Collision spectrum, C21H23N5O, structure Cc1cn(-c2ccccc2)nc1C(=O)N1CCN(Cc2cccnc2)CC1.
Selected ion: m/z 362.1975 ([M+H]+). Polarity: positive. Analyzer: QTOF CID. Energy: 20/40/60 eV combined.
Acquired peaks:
[77.0391, 41] C6H5+
[92.0502, 29] C6H6N+
[93.0577, 27] C6H7N+
[94.0656, 248] C6H8N+
[104.0500, 32] C7H6N+
[117.0577, 38] C8H7N+
[128.0498, 62] C9H6N+
[130.0655, 72] C9H8N+
[142.0530, 89] C9H6N2+
[185.0712, 999] C11H9N2O+
[228.1135, 33] C13H14N3O+
[269.1401, 356] C15H17N4O+
[319.1558, 28] C19H19N4O+
[362.1980, 208] C21H24N5O+
Ion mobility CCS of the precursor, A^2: 185.9
